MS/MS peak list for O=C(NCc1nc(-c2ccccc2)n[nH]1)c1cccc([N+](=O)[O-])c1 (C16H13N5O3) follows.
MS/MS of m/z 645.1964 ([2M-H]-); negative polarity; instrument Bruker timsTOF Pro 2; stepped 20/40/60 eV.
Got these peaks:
144.058 3 C8H6N3-
165.030 23 C7H5N2O3-
174.067 3
322.095 100 C16H12N5O3-
